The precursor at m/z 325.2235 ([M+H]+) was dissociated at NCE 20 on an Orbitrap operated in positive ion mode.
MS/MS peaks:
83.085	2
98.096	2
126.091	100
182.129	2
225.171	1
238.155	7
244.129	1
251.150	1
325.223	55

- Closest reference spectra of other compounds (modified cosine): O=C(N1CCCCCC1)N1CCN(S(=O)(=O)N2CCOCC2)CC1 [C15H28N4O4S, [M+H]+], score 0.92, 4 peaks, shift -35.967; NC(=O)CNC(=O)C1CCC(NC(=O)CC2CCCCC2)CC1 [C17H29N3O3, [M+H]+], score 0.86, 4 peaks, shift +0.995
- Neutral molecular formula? C16H28N4O3
- How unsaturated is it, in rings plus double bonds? 5
- Does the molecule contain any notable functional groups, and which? urea, piperazine, morpholine
- Any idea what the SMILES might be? C1CCCN(C(=O)N2CCN(C(=O)N3CCOCC3)CC2)CC1
- Record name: 1-{[4-(4-morpholinylcarbonyl)-1-piperazinyl]carbonyl}azepane
